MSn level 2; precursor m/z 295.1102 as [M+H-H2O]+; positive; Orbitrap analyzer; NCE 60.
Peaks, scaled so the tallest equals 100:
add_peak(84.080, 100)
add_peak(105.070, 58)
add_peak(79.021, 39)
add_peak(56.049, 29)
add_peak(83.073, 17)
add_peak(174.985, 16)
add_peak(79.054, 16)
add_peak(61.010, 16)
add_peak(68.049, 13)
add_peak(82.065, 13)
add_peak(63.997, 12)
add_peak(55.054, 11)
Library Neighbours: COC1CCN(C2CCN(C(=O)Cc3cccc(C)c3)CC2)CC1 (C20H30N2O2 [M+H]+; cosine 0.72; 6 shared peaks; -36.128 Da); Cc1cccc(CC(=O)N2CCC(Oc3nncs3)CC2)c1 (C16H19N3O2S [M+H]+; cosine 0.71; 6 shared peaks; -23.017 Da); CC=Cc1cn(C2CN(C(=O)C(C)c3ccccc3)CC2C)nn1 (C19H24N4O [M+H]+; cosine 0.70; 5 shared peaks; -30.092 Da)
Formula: C14H20N2O4S
Diagnostic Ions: 84.080 = tetrahydropyridinium (piperidine type)
Smiles: O=C(O)c1cccc(CCNS(=O)(=O)N2CCCCC2)c1
